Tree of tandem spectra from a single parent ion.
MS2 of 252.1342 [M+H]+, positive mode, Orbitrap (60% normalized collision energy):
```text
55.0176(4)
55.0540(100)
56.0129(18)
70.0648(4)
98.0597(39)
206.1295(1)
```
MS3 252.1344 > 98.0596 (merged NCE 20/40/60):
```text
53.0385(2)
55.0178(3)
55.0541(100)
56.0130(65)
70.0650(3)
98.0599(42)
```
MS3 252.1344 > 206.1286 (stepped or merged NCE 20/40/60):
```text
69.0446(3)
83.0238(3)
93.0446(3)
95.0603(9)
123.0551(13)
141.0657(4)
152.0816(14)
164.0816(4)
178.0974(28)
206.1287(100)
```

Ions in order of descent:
C12H18N3O3+ -(C7H10N2O2)-> C5H8NO+
C12H18N3O3+ -(CH2O2)-> C11H16N3O+
- Which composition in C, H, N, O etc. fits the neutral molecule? C12H17N3O3
- Structure, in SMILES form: O=C(c1nnc(C2CCOCC2)o1)N1CCCC1
